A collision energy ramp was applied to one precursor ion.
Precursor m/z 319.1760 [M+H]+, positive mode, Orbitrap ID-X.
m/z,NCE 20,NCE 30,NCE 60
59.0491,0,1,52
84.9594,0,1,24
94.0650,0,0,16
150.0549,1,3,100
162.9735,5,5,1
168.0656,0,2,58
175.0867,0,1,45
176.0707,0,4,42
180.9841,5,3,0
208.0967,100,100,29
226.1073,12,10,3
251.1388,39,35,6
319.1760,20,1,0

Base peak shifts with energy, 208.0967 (C11H14NO3+) first, then 150.0549 (C8H8NO2+) at the top of the ramp.
{"formula": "C16H22N4O3", "smiles": "C(COC)n1c(C)cc(C)c(C(=O)NCCn2cccn2)c1=O"}
